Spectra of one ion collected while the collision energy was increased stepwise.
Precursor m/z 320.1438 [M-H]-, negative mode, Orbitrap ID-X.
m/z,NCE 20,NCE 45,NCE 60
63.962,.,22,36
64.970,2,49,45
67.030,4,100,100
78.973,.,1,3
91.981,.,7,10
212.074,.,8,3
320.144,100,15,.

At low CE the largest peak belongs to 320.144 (C16H22N3O2S-); by high CE, 67.030 (C3H3N2-) is largest.
Q: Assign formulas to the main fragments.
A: 91.981 CH2NO2S-; 67.030 C3H3N2-; 64.970 HO2S-; 63.962 O2S-
Q: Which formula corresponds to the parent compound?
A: C16H23N3O2S
Q: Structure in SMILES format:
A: Cc1cc(C)c(C)c(S(=O)(=O)NCCCn2ccnc2)c1C
